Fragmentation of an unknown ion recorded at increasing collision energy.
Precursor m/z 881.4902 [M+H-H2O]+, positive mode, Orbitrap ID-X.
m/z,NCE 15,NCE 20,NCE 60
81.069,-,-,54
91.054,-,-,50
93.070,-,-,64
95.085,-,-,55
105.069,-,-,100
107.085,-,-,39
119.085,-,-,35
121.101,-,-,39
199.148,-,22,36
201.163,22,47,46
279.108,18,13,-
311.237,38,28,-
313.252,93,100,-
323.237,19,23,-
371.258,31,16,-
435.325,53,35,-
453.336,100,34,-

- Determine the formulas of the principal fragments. 453.336 C30H45O3+; 435.325 C30H43O2+; 371.258 C24H35O3+; 95.085 C7H11+; 93.070 C7H9+; 91.054 C7H7+; 81.069 C6H9+
- Which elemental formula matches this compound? C46H74O17
- Report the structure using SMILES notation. CC(C)=CC1CC(O)(C2CCC3(C)C2CCC2C4(C=O)CCC(OC5OCC(O)C(OC6OCC(O)C(O)C6O)C5OC5OC(C)C(O)C(O)C5O)C(C)(C)C4CCC23C)C(O)O1
- Can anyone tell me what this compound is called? Gypenoside A
